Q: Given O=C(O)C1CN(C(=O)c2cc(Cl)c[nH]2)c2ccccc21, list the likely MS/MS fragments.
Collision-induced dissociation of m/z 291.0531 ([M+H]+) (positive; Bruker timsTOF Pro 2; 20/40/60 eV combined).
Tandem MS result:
118.0657 ... 100 C8H8N+ | 127.9903 ... 43 C5H3ClNO+
164.0714 ... 37 C9H10NO2+ | 99.9954 ... 15 C4H3ClN+
91.0547 ... 15 C7H7+ | 117.0579 ... 3 C8H7N+
72.9848 ... 3
